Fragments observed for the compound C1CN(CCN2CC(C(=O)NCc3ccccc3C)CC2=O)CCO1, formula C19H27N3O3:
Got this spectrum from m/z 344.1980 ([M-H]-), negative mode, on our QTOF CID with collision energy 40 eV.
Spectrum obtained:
Dominant (> 30 %): 98.0253 / 202.0862
Intermediate (5–30 %): 84.0463 / 240.1353
Minor (≤ 5 %): 223.1079 / 211.1086
Ion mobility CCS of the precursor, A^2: 188.0
